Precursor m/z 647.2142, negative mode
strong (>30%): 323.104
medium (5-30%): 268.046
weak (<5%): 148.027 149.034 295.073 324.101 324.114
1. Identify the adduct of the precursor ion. [2M-H]-
2. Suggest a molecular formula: C18H16N2O4
3. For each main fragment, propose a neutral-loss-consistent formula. 323.104 C18H15N2O4-, 148.027 C7H4N2O2-
4. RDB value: 12
5. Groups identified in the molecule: amide; benzene ring
6. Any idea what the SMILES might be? O=C(Nc1ccc2oc(=O)[nH]c2c1)c1ccccc1OC1CCC1
7. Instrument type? Bruker timsTOF Pro 2
8. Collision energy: 20/40/60 eV combined
9. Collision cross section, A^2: 252.6
